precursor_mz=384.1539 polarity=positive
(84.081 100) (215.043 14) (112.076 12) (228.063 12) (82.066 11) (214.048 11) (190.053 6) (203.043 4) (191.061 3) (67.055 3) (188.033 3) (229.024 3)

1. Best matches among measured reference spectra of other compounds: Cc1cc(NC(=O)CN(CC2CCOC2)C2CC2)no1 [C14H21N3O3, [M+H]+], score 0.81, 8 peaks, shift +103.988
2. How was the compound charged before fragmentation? [M+H]+
3. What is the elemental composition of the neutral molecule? C18H20F3N3O3
4. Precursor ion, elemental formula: C18H21F3N3O3+
5. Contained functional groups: amide, benzene ring, piperidine, aryl fluoride
6. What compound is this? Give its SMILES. CCCC(=O)N1CCCC(c2nc(-c3cc(OC(F)F)ccc3F)no2)C1
7. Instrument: Bruker timsTOF Pro 2
8. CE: 60 eV
9. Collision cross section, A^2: 183.9
